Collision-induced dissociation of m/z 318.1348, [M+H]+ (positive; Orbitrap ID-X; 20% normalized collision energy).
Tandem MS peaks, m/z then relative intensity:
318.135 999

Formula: C18H15N5O
Smiles: O=C(Nc1ccc(-c2nc3ccccc3[nH]2)cc1)c1ccn(C)n1
